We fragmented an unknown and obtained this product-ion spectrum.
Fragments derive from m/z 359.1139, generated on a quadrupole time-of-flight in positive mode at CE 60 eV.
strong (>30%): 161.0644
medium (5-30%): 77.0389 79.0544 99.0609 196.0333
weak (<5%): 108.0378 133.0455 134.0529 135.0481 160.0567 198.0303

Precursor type [M+H]+; M(neutral) = 359.1139 - 1.0073 = 358.1066 Da.
formula_candidates=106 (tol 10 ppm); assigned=C17H18ClF3N2O; error=+1.8 ppm; rdbe=8
Fragment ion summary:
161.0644 C7H9F2NO+, loss of C10H10ClFN
160.0567 C7H8F2NO+, loss of C10H11ClFN
135.0481 C8H6FN+, loss of C9H13ClF2NO
99.0609 C6H8F+, loss of C11H11ClF2N2O
79.0544 C6H7+, loss of C11H12ClF3N2O
77.0389 C6H5+, loss of C11H14ClF3N2O; phenyl
Substructures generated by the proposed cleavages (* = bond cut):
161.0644 *NC(=O)C1CCCC(F)(F)C1
160.0567 *NC(=O)C1CCCC(F)(F)C1
135.0481 *c1cc2c(*)c[nH]c2cc1F
What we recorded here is N-[2-(5-chloro-6-fluoro-1H-indol-3-yl)ethyl]-3,3-difluorocyclohexane-1-carboxamide, with formula C17H18ClF3N2O and SMILES c12cc(Cl)c(F)cc1[nH]cc2CCNC(=O)C1CCCC(F)(F)C1.
